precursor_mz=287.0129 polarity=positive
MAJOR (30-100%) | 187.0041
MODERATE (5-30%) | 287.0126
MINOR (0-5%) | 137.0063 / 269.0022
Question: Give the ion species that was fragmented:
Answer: [M+H]+
Question: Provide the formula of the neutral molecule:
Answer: C11H8F2N2OS2
Question: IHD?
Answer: 8
Question: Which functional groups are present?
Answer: amide; thioether; benzene ring; thiazole
Question: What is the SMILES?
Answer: O=C(Nc1nccs1)c1ccc(SC(F)F)cc1
Question: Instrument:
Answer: Bruker timsTOF Pro 2
Question: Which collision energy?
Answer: 20 eV
Question: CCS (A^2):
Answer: 162.4
